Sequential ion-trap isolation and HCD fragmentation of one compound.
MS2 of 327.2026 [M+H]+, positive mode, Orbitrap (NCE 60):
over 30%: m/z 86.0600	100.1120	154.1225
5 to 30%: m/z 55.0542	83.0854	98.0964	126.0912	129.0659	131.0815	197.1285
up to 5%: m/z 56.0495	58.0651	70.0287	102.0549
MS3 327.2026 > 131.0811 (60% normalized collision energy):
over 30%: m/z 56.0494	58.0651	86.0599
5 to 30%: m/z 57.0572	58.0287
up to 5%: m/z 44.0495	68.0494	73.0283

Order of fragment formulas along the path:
C15H27N4O4+ -(C10H16N2O2)-> C5H11N2O2+
FORMULA: C15H26N4O4
SMILES: NC(=O)C1CN(C(=O)NCCC(=O)N2CCCCCC2)CCO1
